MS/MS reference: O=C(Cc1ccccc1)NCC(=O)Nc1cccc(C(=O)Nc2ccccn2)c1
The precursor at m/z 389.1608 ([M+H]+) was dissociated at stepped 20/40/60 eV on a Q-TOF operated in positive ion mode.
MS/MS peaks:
INTENSE, above 30% of base peak: 91.0548 120.0449 196.0873 214.0980 271.1194 295.1083 389.1615. MODERATE, 5-30%: 177.0665.
